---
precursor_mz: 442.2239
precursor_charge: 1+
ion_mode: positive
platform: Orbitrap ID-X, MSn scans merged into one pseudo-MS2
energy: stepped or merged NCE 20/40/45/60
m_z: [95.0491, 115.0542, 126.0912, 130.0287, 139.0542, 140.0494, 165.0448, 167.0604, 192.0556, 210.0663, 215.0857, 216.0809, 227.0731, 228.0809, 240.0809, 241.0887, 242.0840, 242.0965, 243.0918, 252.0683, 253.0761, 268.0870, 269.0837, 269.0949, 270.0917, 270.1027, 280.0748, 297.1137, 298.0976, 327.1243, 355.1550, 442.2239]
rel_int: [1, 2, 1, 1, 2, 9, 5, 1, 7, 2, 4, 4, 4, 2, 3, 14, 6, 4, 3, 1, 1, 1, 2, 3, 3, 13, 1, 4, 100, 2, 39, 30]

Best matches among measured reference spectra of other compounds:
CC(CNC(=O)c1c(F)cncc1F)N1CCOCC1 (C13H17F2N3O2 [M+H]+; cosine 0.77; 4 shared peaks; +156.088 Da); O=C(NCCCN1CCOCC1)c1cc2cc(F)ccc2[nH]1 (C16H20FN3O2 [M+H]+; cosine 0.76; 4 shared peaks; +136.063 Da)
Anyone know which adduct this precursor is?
[M+H]+
Write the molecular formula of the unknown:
C26H27N5O2
Groups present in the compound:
amide, tertiary amine, benzene ring, pyridine, morpholine, pyrazole
Compound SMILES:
O=C(NCCCN1CCOCC1)c1cc(-c2ccccc2)nc2n[nH]c(-c3ccccc3)c12
Q: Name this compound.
N-[3-(MORPHOLIN-4-YL)PROPYL]-3,6-DIPHENYL-2H-PYRAZOLO[3,4-B]PYRIDINE-4-CARBOXAMIDE
